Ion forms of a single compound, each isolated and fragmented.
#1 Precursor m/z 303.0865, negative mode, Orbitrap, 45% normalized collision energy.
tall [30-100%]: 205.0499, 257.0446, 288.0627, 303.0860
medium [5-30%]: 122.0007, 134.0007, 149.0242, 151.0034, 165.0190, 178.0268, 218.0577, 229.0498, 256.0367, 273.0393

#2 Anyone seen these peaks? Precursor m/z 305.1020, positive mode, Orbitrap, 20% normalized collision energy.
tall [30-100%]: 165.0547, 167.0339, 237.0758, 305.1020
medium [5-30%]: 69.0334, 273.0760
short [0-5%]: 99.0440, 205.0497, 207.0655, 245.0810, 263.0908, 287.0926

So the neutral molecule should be 304.0938 from 303.0865 as [M-H]-, 304.0947 from 305.1020 as [M+H]+.
Neutral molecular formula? C16H16O6
Which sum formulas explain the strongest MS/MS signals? from the [M-H]- precursor, 288.0627 C15H12O6-; 257.0446 C14H9O5-; 218.0577 C12H10O4-; 205.0499 C11H9O4-; 122.0007 C6H2O3-
What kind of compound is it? Benzofurans
Enter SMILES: COC1=CC(=O)CC(C)C12Oc1cc(OC)cc(O)c1C2=O
Proposed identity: 4-Hydroxy-2',6-dimethoxy-6'-methyl-3H,4'H-spiro[1-benzofuran-2,1'-cyclohex[2]ene]-3,4'-dione
